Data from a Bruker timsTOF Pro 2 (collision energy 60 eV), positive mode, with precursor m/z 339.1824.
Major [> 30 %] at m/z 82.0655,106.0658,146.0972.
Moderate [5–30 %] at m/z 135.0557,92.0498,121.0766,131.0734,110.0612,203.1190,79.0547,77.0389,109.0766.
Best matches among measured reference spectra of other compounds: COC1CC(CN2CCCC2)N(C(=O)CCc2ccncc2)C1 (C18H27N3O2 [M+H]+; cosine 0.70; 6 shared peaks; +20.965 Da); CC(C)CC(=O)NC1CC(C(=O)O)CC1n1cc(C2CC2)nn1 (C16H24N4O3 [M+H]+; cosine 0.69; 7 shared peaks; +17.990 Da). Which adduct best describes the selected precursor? [M+H]+. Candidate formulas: C14H25F3N4S (-0.2 ppm), C19H22N4O2 (+2.5 ppm), C9H23FN10OS (-2.9 ppm), C15H27FO7 (+3.1 ppm), C16H26N4O2S (-7.5 ppm); 38 CHNOPSFCl formulas within 10 ppm. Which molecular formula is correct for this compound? C19H22N4O2. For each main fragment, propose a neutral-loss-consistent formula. 203.1190 C12H15N2O+; 135.0557 C7H7N2O+; 121.0766 C7H9N2+; 110.0612 C6H8NO+; 106.0658 C7H8N+; 92.0498 C6H6N+; 82.0655 C5H8N+; 79.0547 C6H7+. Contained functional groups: amide; tertiary amine; benzene ring; pyridine; pyrrolidine. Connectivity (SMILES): Cc1cccc(NC(=O)C2CCCN2CC(=O)Nc2ccccc2)n1. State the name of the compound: (2S)-N-(6-methylpyridin-2-yl)-1-[(phenylcarbamoyl)methyl]pyrrolidine-2-carboxamide.
